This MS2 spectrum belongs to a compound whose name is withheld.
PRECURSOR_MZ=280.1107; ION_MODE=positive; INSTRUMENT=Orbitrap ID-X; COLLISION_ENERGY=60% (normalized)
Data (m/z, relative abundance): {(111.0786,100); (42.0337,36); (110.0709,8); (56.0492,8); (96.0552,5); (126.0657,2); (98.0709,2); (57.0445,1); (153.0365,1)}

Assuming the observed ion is [M+H]+, M is 280.1107 - 1.0073 = 279.1034 Da.
Considering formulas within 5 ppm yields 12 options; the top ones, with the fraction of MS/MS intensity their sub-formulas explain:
C8H18ClN7S +0.5 ppm, 99%
C10H15F2N3O4 +1.3 ppm, 99%
C13H17N3O2S -2.6 ppm, 100%
C11H11F2N7 -3.5 ppm, 98%
C21H13N -4.9 ppm, 27%
C13H17N3O2S and C8H18ClN7S tie on the fragments. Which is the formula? C13H17N3O2S (-2.6 ppm, RDBE 7).
Interpretation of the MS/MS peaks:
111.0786 C5H9N3+, loss of C8H9O2S
110.0709 C5H8N3+, loss of C8H10O2S
96.0552 C4H6N3+, loss of C9H12O2S
Substructures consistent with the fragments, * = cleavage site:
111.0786 *Cc1nnc(C)n1C
110.0709 *Cc1nnc(C)n1C
96.0552 *c1nnc(C)n1C
Assigned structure Cc1ccc(S(=O)(=O)Cc2nnc(C)n2C)cc1C; molecular formula C13H17N3O2S.
